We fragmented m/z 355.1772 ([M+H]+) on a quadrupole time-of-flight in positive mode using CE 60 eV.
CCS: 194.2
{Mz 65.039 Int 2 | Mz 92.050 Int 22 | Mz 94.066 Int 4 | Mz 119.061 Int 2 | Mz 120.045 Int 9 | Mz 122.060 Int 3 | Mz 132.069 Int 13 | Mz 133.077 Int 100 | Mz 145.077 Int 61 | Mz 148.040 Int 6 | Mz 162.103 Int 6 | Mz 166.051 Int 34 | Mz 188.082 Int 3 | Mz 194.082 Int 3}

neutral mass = 354.1692
candidate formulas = C16H31FO3S2 (+0.2 ppm), C19H22N4O3 (+2.1 ppm), C11H27ClN8OS (-5.0 ppm), C18H26O7 (+5.8 ppm), C14H28F2N4S2 (-6.8 ppm); 51 CHNOPSFCl formulas within 10 ppm
formula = C19H22N4O3
fragments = 166.051 C8H8NO3+; 145.077 C9H9N2+; 133.077 C8H9N2+; 132.069 C8H8N2+; 92.050 C6H6N+
groups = ester; amide; benzene ring; imidazole
smiles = CCOC(=O)c1c(C)[nH]c(C(=O)NCCc2nc3ccccc3[nH]2)c1C
name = ethyl 5-{[2-(1H-1,3-benzodiazol-2-yl)ethyl]carbamoyl}-2,4-dimethyl-1H-pyrrole-3-carboxylate
